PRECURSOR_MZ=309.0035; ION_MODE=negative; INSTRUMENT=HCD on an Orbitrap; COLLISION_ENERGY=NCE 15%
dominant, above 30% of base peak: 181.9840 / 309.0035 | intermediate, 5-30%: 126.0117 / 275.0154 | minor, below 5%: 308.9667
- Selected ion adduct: [M-H]-
- State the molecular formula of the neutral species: C14H12Cl2N2S
- Structure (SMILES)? S=C(NCc1cccc(Cl)c1)Nc1ccc(Cl)cc1
